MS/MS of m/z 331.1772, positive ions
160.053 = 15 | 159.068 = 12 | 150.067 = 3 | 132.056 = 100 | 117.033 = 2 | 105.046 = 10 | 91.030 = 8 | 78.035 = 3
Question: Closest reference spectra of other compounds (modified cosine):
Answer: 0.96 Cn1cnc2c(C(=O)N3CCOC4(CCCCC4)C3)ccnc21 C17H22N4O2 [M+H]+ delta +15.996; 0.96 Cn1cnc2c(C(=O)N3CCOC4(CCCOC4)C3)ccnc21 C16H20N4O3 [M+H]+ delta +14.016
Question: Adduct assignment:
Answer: [M+H]+
Question: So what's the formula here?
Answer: C17H22N4O3
Question: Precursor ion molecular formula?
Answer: C17H23N4O3+
Question: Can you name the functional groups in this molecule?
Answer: amide; pyridine; imidazole
Question: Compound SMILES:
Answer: Cn1cnc2c(C(=O)N3CCOCC4(CCOCC4)C3)ccnc21
Question: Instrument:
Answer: Bruker timsTOF Pro 2
Question: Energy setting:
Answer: 60 eV
Question: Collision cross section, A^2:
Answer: 177.1
